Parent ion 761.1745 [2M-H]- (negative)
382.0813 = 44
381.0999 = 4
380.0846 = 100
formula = C17H20ClN3O3S
instrument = Bruker timsTOF Pro 2
collision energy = 20 eV
ccs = 266.2
